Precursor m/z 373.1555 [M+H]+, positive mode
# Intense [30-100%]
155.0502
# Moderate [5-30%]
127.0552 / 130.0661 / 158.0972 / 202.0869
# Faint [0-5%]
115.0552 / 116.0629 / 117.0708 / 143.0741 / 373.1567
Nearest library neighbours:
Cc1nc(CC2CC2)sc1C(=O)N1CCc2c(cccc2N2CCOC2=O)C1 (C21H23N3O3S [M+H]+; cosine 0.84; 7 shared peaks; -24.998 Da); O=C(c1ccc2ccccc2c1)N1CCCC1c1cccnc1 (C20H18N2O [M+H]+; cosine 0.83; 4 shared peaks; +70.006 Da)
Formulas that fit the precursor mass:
C12H23ClF2N6O3 (-1.6 ppm), C23H20N2O3 (+2.2 ppm), C18H20F4N2O2 (+5.7 ppm); 98 CHNOPSFCl formulas within 10 ppm
What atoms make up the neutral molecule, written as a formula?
C23H20N2O3
Which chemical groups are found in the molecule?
amide, carbamate, benzene ring
Which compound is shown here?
3-[2-(naphthalene-1-carbonyl)-1,2,3,4-tetrahydroisoquinolin-5-yl]-1,3-oxazolidin-2-one
Give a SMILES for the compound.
O=C(c1cccc2ccccc12)N1CCc2c(cccc2N2CCOC2=O)C1
Instrument:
Bruker timsTOF Pro 2
Energy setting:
40 eV
CCS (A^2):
188.1
